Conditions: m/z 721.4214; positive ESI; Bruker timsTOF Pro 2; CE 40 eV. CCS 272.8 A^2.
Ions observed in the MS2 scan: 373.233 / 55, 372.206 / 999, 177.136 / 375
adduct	[2M+Na]+
neutral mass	349.2166
formula	C19H28FN3O2
smiles	O=C(NCC(OC)c1ccc(F)cc1)N1CCCC2CN(C)CCC21
